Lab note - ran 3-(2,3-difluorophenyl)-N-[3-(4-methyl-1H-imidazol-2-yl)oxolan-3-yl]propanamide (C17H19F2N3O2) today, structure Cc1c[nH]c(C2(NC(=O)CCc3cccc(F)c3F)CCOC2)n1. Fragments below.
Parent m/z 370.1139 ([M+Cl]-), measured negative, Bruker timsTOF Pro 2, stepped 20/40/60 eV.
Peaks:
{121.077, 18} = C7H9N2-; {134.040, 5} = C8H5FN-; {144.045, 4} = C9H6NO-; {146.042, 4}
{149.072, 46} = C8H9N2O-; {162.036, 15} = C9H5FNO-; {164.052, 100} = C9H7FNO-; {184.059, 11} = C9H8F2NO-
{334.138, 95} = C17H18F2N3O2-; {370.114, 11}
